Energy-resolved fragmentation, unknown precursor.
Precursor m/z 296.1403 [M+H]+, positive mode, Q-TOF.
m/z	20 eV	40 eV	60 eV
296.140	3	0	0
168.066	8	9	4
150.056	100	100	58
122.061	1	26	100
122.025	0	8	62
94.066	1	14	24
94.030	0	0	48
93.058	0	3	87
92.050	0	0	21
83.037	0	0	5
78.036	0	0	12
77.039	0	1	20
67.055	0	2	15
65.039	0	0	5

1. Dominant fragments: 122.061 C7H8NO+, 94.066 C6H8N+, 94.030 C5H4NO+, 93.058 C6H7N+, 92.050 C6H6N+, 78.036 C5H4N+, 77.039 C6H5+
2. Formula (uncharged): C17H17N3O2
3. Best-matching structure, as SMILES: CCc1ccc(-c2noc(-c3coc(C4CCC4)n3)n2)cc1
